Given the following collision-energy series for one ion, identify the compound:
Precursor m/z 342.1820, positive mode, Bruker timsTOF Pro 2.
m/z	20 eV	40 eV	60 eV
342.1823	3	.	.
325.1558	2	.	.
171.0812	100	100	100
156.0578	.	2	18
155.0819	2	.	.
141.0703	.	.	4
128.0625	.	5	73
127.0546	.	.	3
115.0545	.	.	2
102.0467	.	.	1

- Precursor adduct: [M+H]+
- Neutral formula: C19H23N3O3
- Annotated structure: COc1ccc2cc(CNC(=O)C3CCCN(C(N)=O)C3)ccc2c1
- Common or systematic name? N3-[(6-methoxynaphthalen-2-yl)methyl]piperidine-1,3-dicarboxamide
